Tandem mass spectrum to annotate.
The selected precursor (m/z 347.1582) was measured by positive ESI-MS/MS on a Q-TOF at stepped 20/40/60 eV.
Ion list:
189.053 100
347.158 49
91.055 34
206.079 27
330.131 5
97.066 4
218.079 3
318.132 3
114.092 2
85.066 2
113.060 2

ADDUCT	[M+H]+
NEUTRAL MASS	346.1504
NEUTRAL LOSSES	H3N (ammonia) to 330.131
FORMULA	C16H21F3N2O3
RDBE	6
SMILES	NCC1(C(=O)NCc2ccccc2OCC(F)(F)F)CCOCC1
